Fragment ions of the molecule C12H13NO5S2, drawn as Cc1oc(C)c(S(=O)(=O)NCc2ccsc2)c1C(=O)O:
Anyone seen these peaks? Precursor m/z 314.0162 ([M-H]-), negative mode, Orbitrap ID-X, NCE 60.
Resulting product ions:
61.9701  5 = NOS-; 63.9620  46 = O2S-; 64.9698  71 = HO2S-; 79.9808  8 = H2NO2S-; 82.9957  100 = C4H3S-; 95.0498  4 = C6H7O-; 112.0223  41 = C5H6NS-; 157.9735  7 = C5H4NOS2-; 175.9841  7 = C5H6NO2S2-
